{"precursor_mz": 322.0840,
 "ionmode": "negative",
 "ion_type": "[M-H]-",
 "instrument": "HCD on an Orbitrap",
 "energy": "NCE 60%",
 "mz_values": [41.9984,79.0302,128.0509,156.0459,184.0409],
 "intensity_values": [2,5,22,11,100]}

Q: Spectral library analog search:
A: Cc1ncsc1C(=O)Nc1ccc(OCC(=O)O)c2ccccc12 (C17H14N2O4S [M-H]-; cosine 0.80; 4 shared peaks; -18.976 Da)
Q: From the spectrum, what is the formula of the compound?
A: C17H13N3O4
Q: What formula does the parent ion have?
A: C17H12N3O4-
Q: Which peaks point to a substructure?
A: 41.9984 = cyanate
Q: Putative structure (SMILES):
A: c1cccc2c(OCC(=O)O)ccc(NC(=O)c3ccnnc3)c12
